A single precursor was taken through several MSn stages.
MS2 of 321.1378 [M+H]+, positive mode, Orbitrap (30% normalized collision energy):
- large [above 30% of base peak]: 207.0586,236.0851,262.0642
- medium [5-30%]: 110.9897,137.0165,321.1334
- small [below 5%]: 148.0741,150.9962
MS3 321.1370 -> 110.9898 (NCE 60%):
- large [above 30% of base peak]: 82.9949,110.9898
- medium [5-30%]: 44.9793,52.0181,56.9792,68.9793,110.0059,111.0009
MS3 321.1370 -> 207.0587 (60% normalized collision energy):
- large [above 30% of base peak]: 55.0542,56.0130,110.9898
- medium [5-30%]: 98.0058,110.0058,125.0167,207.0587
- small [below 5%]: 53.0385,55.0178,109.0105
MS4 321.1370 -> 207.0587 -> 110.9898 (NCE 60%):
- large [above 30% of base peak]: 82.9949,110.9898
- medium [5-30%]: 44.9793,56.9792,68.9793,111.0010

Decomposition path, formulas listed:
C15H21N4O2S+ -(C5H10N2O)-> C10H11N2OS+
MolecularFormula: C15H20N4O2S. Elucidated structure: CC(C)NC(=O)N1CCCC(c2nnc(-c3cccs3)o2)C1.
